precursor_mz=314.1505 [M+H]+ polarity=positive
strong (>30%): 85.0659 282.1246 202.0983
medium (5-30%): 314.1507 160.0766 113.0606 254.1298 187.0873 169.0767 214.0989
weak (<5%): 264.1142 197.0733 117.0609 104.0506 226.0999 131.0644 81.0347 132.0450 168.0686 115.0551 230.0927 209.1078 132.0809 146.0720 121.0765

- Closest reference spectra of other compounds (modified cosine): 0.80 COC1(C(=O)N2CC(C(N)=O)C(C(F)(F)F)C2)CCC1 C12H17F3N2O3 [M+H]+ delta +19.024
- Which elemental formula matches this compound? C17H19N3O3
- Precursor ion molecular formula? C17H20N3O3+
- Which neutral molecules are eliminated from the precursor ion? CH4O (methanol) to 282.1246
- Groups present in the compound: lactam; methoxy; benzene ring
- What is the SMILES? COC1(c2nc(-c3cccc(N4CCCC4=O)c3)no2)CCC1
- Instrument: Bruker timsTOF Pro 2
- CE: 20/40/60 eV combined
- CCS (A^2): 177.0
